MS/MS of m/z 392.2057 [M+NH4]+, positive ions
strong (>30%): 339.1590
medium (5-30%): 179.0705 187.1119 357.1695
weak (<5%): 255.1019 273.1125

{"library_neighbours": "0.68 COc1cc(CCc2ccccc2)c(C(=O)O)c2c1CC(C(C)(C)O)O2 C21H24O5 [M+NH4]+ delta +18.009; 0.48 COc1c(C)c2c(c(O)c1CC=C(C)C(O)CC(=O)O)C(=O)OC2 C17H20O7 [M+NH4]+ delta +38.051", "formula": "C21H26O6", "smiles": "COc1cc(CCc2ccc(OCC(O)C(C)(C)O)cc2)cc2c1OCO2", "instrument": "Orbitrap ID-X", "collision_energy": "NCE 15%"}
